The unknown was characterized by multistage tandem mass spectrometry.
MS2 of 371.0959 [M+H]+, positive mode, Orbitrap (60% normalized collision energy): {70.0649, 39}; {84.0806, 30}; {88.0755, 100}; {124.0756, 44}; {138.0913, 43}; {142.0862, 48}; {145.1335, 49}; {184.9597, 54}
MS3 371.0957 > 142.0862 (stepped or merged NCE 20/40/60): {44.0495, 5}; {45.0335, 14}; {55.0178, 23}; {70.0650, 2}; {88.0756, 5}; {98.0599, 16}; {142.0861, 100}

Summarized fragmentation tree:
C16H24BrN2O3+ -(C9H12BrNO)-> C7H12NO2+
{"formula": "C16H23BrN2O3", "smiles": "CC1CN(C(=O)CCOc2ccccc2Br)CCN1CCO"}
